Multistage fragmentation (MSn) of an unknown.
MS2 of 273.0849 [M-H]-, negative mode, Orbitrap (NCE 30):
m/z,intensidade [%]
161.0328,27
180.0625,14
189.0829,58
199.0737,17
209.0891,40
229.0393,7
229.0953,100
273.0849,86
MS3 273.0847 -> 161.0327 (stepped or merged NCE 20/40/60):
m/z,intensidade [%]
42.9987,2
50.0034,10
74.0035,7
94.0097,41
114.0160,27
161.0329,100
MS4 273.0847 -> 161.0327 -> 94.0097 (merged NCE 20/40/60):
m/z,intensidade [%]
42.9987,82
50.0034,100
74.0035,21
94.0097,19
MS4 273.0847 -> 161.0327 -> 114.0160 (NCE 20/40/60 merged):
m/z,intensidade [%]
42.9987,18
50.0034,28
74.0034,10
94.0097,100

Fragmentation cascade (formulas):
C12H12F3N2O2- -(C6H8O2)-> C6H4F3N2- -(CH2FN)-> C5H2F2N-
Question: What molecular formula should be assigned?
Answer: C12H13F3N2O2
Question: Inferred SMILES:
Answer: C(=O)(O)C1CCN(c2ccc(C(F)(F)F)cn2)CC1
